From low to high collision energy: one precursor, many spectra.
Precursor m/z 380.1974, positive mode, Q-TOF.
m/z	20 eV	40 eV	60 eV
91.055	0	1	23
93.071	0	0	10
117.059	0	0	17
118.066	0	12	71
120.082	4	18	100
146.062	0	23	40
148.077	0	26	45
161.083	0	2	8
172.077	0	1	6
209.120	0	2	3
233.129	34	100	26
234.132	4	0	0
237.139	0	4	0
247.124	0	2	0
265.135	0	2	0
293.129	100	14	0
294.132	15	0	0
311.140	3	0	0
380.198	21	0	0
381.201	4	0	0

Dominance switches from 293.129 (C18H17N2O2+) to 120.082 (C8H10N+) across the collision energy range.
Identify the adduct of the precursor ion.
[M+H]+
What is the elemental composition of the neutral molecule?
C22H25N3O3
Identify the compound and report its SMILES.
Cc1ccc(C(=O)N2CCOCC2)cc1NCC(=O)N1CCc2ccccc21
